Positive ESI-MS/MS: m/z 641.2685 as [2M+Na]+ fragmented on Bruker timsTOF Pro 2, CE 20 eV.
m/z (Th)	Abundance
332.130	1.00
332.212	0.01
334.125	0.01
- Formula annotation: C16H23NO3S
